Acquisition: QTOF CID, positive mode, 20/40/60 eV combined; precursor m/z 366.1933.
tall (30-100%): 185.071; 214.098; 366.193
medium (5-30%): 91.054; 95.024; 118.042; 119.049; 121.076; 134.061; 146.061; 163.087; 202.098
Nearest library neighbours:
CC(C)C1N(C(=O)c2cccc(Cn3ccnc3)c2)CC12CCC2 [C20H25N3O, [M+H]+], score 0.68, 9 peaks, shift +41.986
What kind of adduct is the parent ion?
[M+H]+
State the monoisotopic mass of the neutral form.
365.1852
Suggest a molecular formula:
C20H23N5O2
Structural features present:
amide; benzene ring; imidazole; pyrazole
What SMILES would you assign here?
O=C(NCC1CCCOC1c1cn[nH]c1)c1cccc(Cn2ccnc2)c1
